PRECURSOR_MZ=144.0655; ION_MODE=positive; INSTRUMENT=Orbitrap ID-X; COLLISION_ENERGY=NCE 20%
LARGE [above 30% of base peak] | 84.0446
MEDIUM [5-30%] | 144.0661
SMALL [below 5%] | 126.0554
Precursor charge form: [M+H]+. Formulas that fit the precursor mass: C6H9NO3 (-0.1 ppm). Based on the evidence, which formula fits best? C6H9NO3. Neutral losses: C2H4O2 (acetic acid) to 84.0446. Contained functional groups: carboxylic acid; lactam. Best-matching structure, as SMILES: C1CC(=O)NC1CC(=O)O.
